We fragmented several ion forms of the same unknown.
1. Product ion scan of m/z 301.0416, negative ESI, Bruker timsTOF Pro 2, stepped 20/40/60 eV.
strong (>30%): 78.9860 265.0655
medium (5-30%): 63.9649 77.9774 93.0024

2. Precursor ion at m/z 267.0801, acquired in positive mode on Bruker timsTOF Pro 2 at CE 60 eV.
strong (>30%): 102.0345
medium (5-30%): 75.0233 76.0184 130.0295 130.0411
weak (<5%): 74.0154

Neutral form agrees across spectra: 266.0722 from 301.0416 as [M+Cl]-, 266.0728 from 267.0801 as [M+H]+.
Q: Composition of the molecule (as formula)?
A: C12H14N2O3S
Q: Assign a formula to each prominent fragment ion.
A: from the [M+H]+ precursor, 130.0411 C9H6O+; 130.0295 C8H4NO+; 102.0345 C7H4N+; 75.0233 C6H3+; 74.0154 C6H2+
Q: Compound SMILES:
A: O=S(C)(=O)CC(C)NC(=O)c1ccc(C#N)cc1
Q: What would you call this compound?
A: 4-cyano-N-(1-methanesulfonylpropan-2-yl)benzamide
